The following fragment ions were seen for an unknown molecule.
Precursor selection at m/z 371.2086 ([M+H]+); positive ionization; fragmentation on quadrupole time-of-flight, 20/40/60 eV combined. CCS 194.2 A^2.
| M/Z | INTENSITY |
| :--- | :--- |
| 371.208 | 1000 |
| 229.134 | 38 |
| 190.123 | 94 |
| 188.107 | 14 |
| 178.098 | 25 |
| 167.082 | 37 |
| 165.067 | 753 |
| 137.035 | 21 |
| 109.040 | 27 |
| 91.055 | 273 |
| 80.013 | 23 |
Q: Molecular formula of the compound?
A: C20H26N4O3
Q: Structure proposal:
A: Cc1c(C(=O)NCC2CN(Cc3ccccc3)CCO2)nn2c1OCCC2
